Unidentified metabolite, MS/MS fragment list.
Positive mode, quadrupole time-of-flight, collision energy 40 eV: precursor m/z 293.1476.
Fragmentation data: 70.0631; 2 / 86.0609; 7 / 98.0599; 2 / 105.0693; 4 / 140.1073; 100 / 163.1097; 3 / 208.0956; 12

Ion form [M+Na]+; neutral M computed as 293.1476 - 22.9892 = 270.1584.
My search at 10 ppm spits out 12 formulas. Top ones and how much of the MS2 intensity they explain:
C13H22N2O4 +1.6 ppm, 98%
C14H18N6 -3.4 ppm, 92%
C7H23N6O3P +5.4 ppm, 96%
C11H19FN6O -7.6 ppm, 98%
Parsimony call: C13H22N2O4 (+1.6 ppm, RDBE 4) beats C11H19FN6O, which covers the fragments equally but needs more heteroatom kinds.
Candidate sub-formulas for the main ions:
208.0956 C9H15NNaO3+, loss of C4H7NO
140.1073 C8H14NO+, loss of C5H8NNaO3
86.0609 C4H8NO+, loss of C9H14NNaO3
Substructure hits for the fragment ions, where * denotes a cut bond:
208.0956 *C(C(=O)N(C)CCC(=O)O)C(C)C
140.1073 *C(C(C)C)N1CCCC1=O
86.0609 *N1CCCC1=O
The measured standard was 3-[N,3-dimethyl-2-(2-oxopyrrolidin-1-yl)butanamido]propanoic acid (C13H22N2O4), SMILES CC(C)C(C(=O)N(C)CCC(=O)O)N1CCCC1=O.
The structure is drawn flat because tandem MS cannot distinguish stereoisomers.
